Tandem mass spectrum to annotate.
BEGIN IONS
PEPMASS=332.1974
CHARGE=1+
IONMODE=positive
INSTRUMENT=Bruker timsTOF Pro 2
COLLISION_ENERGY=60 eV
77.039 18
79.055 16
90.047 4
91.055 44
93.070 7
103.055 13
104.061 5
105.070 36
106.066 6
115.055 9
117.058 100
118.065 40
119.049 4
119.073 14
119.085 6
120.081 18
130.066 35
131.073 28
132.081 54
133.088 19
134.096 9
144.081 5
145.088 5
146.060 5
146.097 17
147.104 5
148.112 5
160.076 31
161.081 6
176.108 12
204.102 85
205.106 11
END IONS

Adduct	[M+H]+
Neutral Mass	331.1896
Precursor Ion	C18H26N3O3+
Fragments	204.102 C12H14NO2+, 132.081 C9H10N+, 130.066 C9H8N+, 117.058 C8H7N+, 91.055 C7H7+
Diagnostic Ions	77.039 = phenyl
Formula	C18H25N3O3
Rdbe	8
Groups	amide; lactam; aniline nitrogen; benzene ring; morpholine
Smiles	C1CN(c2ccc(C(=O)NC3CCC(=O)NC3C)cc2C)CCO1
